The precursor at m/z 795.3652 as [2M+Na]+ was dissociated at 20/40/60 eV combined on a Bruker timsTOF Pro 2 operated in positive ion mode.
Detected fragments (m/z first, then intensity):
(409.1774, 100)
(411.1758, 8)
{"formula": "C21H27ClN4O"}
